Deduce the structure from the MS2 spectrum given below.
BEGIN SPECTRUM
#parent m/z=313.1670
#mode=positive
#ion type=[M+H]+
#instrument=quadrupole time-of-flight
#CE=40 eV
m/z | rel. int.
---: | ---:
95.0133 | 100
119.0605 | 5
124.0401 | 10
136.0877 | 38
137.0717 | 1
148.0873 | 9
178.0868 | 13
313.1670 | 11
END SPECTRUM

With [M+H]+ as the ion type, we get M = 313.1670 - 1.0073 = 312.1597.
Elemental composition C17H20N4O2 (+3.5 ppm, RDBE 10), picked from 31 formulas within 10 ppm.
Interpretation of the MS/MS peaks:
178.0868 C10H12NO2+, loss of C7H9N3
148.0873 C8H10N3+, loss of C9H11NO2
136.0877 C7H10N3+, loss of C10H11NO2
124.0401 C6H6NO2+, loss of C11H15N3
95.0133 C5H3O2+, loss of C12H18N4
Each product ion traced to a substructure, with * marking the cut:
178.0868 *C1CCN(C(=O)c2ccco2)CC1
148.0873 *C(*)Nc1ccnc(C2CC2)n1
136.0877 *Nc1ccnc(C2CC2)n1
95.0133 *C(=O)c1ccco1
Top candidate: 2-cyclopropyl-N-[1-(furan-2-carbonyl)piperidin-4-yl]pyrimidin-4-amine, C17H20N4O2, SMILES C1(c2nccc(NC3CCN(C(=O)c4ccco4)CC3)n2)CC1
